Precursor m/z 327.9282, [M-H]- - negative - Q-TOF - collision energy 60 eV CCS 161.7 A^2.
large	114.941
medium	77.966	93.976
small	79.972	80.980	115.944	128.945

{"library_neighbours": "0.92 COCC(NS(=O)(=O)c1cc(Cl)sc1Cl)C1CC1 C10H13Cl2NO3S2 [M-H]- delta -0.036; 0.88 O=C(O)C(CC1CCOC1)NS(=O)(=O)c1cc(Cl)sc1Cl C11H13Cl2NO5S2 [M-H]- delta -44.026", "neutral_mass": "328.9350", "candidate_formulas": "C8HClFN7OS2 (-0.5 ppm), C10H4ClF4NOS2 (-1.3 ppm), C9H9Cl2NO4S2 (+1.4 ppm), C10H5Cl2N5S2 (-2.6 ppm), C5H8Cl2F2N3O3PS (-4.4 ppm); 48 CHNOPSFCl formulas within 10 ppm", "formula": "C9H9Cl2NO4S2", "smiles": "O=C(O)C1CC(NS(=O)(=O)c2cc(Cl)sc2Cl)C1"}
